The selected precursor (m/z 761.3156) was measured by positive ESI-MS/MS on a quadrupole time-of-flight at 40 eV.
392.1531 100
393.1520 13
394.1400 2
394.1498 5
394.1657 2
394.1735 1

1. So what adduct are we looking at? [2M+Na]+
2. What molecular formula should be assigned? C19H23N5OS
3. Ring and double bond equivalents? 11
